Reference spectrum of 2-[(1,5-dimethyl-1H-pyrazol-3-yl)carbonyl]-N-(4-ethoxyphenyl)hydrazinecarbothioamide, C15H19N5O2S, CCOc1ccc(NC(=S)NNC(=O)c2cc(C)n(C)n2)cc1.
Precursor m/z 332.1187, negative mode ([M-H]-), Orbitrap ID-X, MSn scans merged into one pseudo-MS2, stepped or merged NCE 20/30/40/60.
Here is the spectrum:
mid [5-30%]: 161.0716 135.0674 [C6H7N4-] 134.0247 95.0615 [C5H7N2-] 63.0240 [C5H3-] 57.0093 [CHN2O-]. high [30-100%]: 298.1302 269.0913 163.0624 153.0777 [C6H9N4O-] 132.0328 41.9984 [CNO-].
